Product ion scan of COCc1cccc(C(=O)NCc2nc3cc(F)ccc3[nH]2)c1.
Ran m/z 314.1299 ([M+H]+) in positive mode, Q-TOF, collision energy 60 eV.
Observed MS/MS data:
63.0231 (24)
77.0387 (65) (C6H5+)
89.0388 (999) (C7H5+)
91.0544 (134) (C7H7+)
95.0294 (28)
119.0495 (35) (C8H7O+)
121.0652 (79) (C8H9O+)
122.0405 (49)
CCS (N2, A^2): 180.1
